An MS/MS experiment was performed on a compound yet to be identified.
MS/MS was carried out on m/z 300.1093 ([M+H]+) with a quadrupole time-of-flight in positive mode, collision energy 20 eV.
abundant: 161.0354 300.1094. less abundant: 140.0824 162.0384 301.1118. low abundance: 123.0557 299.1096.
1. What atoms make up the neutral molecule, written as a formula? C14H13N5O3
2. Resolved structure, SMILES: O=C1CCC(c2noc(-c3cccc4[nH]c(=O)[nH]c34)n2)CN1
